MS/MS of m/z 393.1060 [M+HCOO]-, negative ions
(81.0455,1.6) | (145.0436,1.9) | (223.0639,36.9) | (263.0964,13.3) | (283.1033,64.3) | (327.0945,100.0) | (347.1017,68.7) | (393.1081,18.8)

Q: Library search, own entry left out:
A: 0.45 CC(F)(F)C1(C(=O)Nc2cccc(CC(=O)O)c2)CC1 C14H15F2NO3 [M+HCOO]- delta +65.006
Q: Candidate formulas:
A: C15H22ClFN2O2S (+1.0 ppm), C14H24Cl2F2O3 (+2.1 ppm), C13H13FN8O3 (-4.8 ppm); 96 CHNOPSFCl formulas within 10 ppm
Q: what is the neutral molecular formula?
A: C15H22ClFN2O2S
Q: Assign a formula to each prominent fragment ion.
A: 347.1017 C15H21ClFN2O2S-, 327.0945 C15H20ClN2O2S-, 283.1033 C14H20ClN2S-, 223.0639 C11H12ClN2O-
Q: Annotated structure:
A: CC(C)C(NC(=O)NCC(C)S(C)=O)c1ccc(Cl)cc1F
Q: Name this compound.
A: 1-[1-(4-chloro-2-fluorophenyl)-2-methylpropyl]-3-(2-methanesulfinylpropyl)urea
Q: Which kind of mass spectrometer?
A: Bruker timsTOF Pro 2
Q: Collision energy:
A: 20 eV
Q: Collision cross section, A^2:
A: 192.1
